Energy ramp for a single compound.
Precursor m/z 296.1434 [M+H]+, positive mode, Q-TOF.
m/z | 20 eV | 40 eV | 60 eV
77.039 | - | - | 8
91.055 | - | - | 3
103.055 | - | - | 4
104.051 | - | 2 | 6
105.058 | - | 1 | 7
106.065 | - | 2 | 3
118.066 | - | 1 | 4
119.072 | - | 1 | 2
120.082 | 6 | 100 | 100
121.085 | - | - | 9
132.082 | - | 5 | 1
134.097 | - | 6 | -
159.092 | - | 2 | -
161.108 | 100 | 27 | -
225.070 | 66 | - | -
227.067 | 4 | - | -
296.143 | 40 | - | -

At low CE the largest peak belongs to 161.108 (C10H13N2+); by high CE, 120.082 (C8H10N+) is largest.
- MS2 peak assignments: 225.070 C10H13N2O2S+; 161.108 C10H13N2+; 120.082 C8H10N+
- Molecular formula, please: C14H21N3O2S
- Predicted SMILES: C1CN(c2ccccc2)CCN1S(=O)(=O)N1CCCC1
